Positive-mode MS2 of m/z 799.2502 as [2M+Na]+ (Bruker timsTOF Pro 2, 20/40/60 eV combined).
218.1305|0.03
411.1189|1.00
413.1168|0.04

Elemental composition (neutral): C19H21ClN4O3. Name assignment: 4-chloro-N-(2-{[2-(2-methylpropanamido)pyridin-4-yl]formamido}ethyl)benzamide. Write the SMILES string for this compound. CC(C)C(=O)Nc1cc(C(=O)NCCNC(=O)c2ccc(Cl)cc2)ccn1.
